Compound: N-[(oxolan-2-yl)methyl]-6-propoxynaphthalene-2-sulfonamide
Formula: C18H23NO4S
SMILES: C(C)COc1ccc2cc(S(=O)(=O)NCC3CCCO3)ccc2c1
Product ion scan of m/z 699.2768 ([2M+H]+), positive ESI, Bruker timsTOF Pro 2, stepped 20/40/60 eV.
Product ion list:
84.081: 317 = C5H10N+;
103.054: 20;
143.049: 20 = C10H7O+;
185.097: 192 = C13H13O+;
201.092: 71;
350.143: 999 = C18H24NO4S+
Ion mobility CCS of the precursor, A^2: 268.6
